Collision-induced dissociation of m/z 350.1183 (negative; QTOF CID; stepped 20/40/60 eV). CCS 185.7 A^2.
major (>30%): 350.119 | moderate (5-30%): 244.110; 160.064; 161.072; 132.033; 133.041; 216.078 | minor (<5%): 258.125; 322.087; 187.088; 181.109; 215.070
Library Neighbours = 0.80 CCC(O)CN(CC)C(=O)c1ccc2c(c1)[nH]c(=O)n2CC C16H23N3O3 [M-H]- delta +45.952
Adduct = [M-H]-
Candidate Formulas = C16H21N3O4S (+0.9 ppm), C19H17F4NO (+2.7 ppm), C9H21F3N5O4P (-7.8 ppm); 73 CHNOPSFCl formulas within 10 ppm
Formula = C16H21N3O4S
Fragments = 244.110 C13H14N3O2-, 161.072 C9H9N2O-, 160.064 C9H8N2O-, 133.041 C7H5N2O-, 132.033 C7H4N2O-
Groups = amide; sulfone; benzene ring; imidazole
Smiles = CCn1c(=O)[nH]c2ccc(C(=O)N3CC(C)S(=O)(=O)C(C)C3)cc21
